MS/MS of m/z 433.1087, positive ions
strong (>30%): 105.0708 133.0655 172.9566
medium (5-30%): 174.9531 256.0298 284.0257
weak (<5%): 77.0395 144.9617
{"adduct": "[M+H]+", "neutral_mass": "432.1007", "formula": "C22H22Cl2N2O3", "name": "1-(3,4-dichlorobenzoyl)-N-[(1,3-dihydro-2-benzofuran-5-yl)methyl]piperidine-3-carboxamide", "smiles": "O=C(NCc1ccc2c(c1)COC2)C1CCCN(C(=O)c2ccc(Cl)c(Cl)c2)C1", "instrument": "Bruker timsTOF Pro 2", "collision_energy": "40 eV", "ccs": "205.6"}
